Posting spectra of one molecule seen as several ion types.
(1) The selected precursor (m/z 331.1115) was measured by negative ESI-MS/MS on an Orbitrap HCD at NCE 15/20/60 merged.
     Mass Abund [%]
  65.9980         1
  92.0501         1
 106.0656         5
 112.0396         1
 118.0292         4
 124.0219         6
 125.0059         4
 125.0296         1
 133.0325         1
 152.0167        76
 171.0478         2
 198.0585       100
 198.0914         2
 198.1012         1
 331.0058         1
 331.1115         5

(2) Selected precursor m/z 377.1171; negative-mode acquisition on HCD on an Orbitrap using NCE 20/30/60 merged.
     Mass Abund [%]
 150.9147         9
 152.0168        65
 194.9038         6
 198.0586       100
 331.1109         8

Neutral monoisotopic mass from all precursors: 332.1188 from 331.1115 as [M-H]-; 332.1189 from 377.1171 as [M+HCOO]-.
FORMULA	C17H20N2O3S
FRAGMENTS	from the [M-H]- precursor, 198.0585 C9H12NO2S-; 152.0167 C7H6NOS-; 125.0059 C6H5OS-; 124.0219 C6H6NS-; 106.0656 C7H8N-
NAME	ethyl 4,5-dimethyl-2-[(2-toluidinocarbonyl)amino]-3-thiophenecarboxylate
SMILES	CCOC(=O)c1c(NC(=O)Nc2ccccc2C)sc(C)c1C
